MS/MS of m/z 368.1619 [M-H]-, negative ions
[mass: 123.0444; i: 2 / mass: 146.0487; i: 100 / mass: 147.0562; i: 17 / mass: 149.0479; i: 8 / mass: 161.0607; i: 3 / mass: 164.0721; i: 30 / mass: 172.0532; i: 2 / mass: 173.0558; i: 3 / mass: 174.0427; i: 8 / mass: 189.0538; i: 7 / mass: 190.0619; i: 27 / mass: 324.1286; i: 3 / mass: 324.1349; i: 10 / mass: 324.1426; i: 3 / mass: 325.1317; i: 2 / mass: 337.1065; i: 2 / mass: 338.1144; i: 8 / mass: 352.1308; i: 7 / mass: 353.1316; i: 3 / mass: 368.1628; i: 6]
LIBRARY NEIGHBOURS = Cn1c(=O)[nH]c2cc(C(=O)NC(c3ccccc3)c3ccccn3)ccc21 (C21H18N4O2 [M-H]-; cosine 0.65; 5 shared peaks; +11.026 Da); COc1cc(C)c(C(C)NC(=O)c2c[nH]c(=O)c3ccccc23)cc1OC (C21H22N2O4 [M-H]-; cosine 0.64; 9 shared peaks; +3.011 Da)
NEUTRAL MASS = 369.1689
FORMULA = C20H23N3O4
FRAGMENTS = 324.1349 C18H18N3O3-, 190.0619 C9H8N3O2-, 174.0427 C9H6N2O2-, 147.0562 C8H7N2O-, 146.0487 C8H6N2O-
GROUPS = amide, methoxy, benzene ring, imidazole
NAME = N-[1-(4,5-dimethoxy-2-methylphenyl)ethyl]-3-methyl-2-oxo-2,3-dihydro-1H-1,3-benzodiazole-5-carboxamide
SMILES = COc1cc(C)c(C(C)NC(=O)c2ccc3[nH]c(=O)n(C)c3c2)cc1OC
INSTRUMENT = Bruker timsTOF Pro 2
COLLISION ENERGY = 40 eV
CCS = 214.9
